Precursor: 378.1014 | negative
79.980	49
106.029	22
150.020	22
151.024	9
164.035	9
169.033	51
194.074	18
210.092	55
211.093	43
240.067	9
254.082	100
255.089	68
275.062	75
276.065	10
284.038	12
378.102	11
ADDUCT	[M-H]-
CANDIDATE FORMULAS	C18H21NO6S (-0.7 ppm), C19H14FN5O3 (+1.6 ppm), C11H24ClF2N5OS2 (+2.1 ppm), C16H21ClF3N3S (-2.6 ppm); 125 CHNOPSFCl formulas within 10 ppm
FORMULA	C18H21NO6S
FRAGMENTS	284.038 C15H10NO3S-; 169.033 C8H9O2S-; 150.020 C7H4NO3-; 106.029 C6H4NO-; 79.980 H2NO2S-
SMILES	Cc1ccc(S(=O)(=O)Nc2ccc(C(=O)O)cc2OCCCO)c(C)c1
INSTRUMENT	Bruker timsTOF Pro 2
COLLISION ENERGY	40 eV
CCS	187.1
